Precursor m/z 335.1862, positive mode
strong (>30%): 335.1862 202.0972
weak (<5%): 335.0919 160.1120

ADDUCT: [M+H]+
CANDIDATE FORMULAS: C12H23F5N4O (-0.8 ppm), C20H22N4O (-1.3 ppm), C17H31FOS2 (-3.3 ppm); 15 CHNOPSFCl formulas within 5 ppm
FORMULA: C20H22N4O
FRAGMENTS: 202.0972 C11H12N3O+
SMILES: Cc1ccn2cc(C(=O)NCCN3CCc4ccccc4C3)nc2c1
NAME: 7-METHYL-N-[2-(1,2,3,4-TETRAHYDROISOQUINOLIN-2-YL)ETHYL]IMIDAZO[1,2-A]PYRIDINE-2-CARBOXAMIDE
INSTRUMENT: Orbitrap ID-X
COLLISION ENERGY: 20% (normalized)
